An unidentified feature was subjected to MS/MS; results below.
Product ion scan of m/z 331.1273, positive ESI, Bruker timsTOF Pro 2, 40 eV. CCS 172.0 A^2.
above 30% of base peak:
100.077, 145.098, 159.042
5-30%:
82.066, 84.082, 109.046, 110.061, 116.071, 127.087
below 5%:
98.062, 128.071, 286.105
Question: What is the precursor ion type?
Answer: [M+H]+
Question: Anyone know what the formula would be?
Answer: C15H17F3N2O3
Question: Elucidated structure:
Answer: c1(C(F)(F)F)ccc(CC(=O)N2CCCC(O)(C(N)=O)C2)cc1
